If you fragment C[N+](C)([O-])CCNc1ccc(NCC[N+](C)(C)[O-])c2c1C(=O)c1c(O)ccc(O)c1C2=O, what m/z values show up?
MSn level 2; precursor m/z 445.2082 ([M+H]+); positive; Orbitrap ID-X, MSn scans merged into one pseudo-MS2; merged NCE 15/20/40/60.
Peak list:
Peak m/z	int
384.156	17
367.153	7
323.103	5
305.093	2
281.069	3
280.061	2
72.081	7
58.065	100
